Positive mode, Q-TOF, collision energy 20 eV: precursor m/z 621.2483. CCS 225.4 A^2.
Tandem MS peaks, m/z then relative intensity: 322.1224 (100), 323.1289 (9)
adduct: [2M+Na]+
neutral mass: 299.1304
formula: C13H21N3O3S
precursor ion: C26H42N6NaO6S2+
